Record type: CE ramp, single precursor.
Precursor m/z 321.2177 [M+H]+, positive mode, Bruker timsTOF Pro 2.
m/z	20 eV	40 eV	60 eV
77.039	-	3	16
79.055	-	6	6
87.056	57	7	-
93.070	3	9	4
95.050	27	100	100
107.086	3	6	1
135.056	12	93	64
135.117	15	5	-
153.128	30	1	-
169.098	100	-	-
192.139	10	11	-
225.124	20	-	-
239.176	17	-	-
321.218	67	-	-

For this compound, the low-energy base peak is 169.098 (C8H13N2O2+) and the high-energy base peak is 95.050 (C6H7O+).
What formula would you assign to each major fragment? 239.176 C13H23N2O2+, 225.124 C11H17N2O3+, 192.139 C12H18NO+, 169.098 C8H13N2O2+, 153.128 C10H17O+, 135.117 C10H15+, 135.056 C7H7N2O+, 95.050 C6H7O+. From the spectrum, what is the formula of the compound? C18H28N2O3. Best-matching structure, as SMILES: Cc1ccc(CN(C)C(=O)NC2CCOC3(CCCCC3)C2)o1.
